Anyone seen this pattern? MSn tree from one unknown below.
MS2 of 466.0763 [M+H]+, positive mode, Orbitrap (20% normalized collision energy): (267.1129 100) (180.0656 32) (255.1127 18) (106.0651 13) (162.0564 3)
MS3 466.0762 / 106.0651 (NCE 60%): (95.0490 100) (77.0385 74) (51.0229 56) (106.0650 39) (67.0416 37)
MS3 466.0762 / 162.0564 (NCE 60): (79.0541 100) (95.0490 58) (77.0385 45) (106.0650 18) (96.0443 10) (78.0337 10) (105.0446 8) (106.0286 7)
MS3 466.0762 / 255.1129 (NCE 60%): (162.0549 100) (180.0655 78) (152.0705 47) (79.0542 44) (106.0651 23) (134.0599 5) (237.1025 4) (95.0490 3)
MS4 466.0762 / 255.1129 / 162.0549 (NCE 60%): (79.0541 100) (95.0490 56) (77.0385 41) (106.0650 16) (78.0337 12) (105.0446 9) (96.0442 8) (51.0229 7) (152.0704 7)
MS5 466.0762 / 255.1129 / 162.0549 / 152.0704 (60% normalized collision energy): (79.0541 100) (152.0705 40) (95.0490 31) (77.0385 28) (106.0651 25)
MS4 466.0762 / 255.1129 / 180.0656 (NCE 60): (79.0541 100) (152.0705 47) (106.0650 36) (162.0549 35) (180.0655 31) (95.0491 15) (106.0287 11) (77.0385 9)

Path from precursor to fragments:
C23H21BrN3O3+, minus C16H13BrN2O3 gives C7H8N+
C23H21BrN3O3+, minus C8H6BrNO gives C15H15N2O2+, minus C6H7N gives C9H8NO2+
{"formula": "C23H20BrN3O3", "smiles": "O=C(NCc1ccc(NC(=O)c2cc3c([nH]c2=O)CCC3)cc1)c1ccc(Br)cc1"}
